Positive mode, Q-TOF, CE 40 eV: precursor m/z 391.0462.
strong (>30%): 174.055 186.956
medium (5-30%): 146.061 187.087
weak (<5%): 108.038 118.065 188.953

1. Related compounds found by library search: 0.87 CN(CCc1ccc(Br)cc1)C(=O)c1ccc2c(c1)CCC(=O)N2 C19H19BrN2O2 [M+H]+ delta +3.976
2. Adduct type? [M+H]+
3. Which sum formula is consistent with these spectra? C18H16BrFN2O2
4. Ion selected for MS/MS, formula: C18H17BrFN2O2+
5. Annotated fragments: 187.087 C11H11N2O+; 186.956 C7H5BrF+; 174.055 C10H8NO2+
6. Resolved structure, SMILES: CN(Cc1cc(Br)ccc1F)C(=O)c1ccc2c(c1)CCC(=O)N2
